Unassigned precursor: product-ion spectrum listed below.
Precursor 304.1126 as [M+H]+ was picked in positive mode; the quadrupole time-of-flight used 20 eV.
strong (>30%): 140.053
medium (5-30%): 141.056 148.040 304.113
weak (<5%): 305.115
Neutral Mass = 303.1041
Fragments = 148.040 C8H6NO2+; 140.053 C7H10NS+
Formula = C15H17N3O2S
Rdbe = 9
Groups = amide; benzene ring; thiazole
Smiles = CCc1csc(C(C)NC(=O)c2ccc(C(N)=O)cc2)n1
Name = N1-[1-(4-ethyl-1,3-thiazol-2-yl)ethyl]benzene-1,4-dicarboxamide
